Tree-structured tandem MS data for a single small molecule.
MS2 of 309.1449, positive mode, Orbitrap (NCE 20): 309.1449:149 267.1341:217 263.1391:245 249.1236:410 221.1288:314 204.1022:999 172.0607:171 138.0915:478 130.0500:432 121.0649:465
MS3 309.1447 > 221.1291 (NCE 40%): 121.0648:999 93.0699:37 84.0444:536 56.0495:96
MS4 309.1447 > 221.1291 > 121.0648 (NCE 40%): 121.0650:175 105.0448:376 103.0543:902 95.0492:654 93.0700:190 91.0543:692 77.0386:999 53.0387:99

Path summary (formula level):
C15H21N2O5+ -(C3H4O3)-> C12H17N2O2+ -(C4H8N2O)-> C8H9O+
Determine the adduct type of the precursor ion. [M+H]+
What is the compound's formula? C15H20N2O5
Any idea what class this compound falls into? Benzenoids > Phenols > 1-hydroxy-2-unsubstituted benzenoids
Best-matching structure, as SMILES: CC(=O)NC(CCC(=O)O)C(=O)NCCc1ccc(O)cc1
